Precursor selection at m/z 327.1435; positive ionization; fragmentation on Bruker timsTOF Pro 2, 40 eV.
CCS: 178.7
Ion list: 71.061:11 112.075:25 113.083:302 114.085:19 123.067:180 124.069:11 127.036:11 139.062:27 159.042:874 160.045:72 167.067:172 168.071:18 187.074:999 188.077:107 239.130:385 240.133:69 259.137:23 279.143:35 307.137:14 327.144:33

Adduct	[M+H]+
Neutral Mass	326.1354
Precursor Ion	C15H18F3N4O+
Fragments	187.074 C10H10F3+, 167.067 C10H9F2+, 123.067 C5H7N4+, 113.083 C4H9N4+
Formula	C15H17F3N4O
Rdbe	8
Groups	amide, benzene ring, trifluoromethyl
Smiles	Cc1nc(NC(=O)C(C)(C)c2cccc(C(F)(F)F)c2)nn1C
